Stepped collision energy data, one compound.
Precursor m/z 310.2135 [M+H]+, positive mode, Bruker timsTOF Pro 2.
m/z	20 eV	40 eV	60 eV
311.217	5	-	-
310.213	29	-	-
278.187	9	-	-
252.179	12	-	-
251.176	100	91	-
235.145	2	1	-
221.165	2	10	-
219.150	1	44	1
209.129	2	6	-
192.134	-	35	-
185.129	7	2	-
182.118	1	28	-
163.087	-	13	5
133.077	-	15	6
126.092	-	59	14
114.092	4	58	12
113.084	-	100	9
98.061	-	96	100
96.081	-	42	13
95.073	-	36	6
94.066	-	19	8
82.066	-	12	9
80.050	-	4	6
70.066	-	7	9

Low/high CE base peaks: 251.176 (C14H23N2O2+) / 98.061 (C5H8NO+).
Annotate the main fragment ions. 251.176 C14H23N2O2+, 221.165 C13H21N2O+, 219.150 C13H19N2O+, 163.087 C9H11N2O+, 133.077 C8H9N2+, 126.092 C7H12NO+, 114.092 C6H12NO+, 113.084 C6H11NO+. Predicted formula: C16H27N3O3. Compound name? 1-[(5-tert-butyl-1,2-oxazol-3-yl)methyl]-2-(methoxymethyl)-N-methylpyrrolidine-2-carboxamide. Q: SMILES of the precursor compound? CNC(=O)C1(COC)CCCN1Cc1cc(C(C)(C)C)on1.
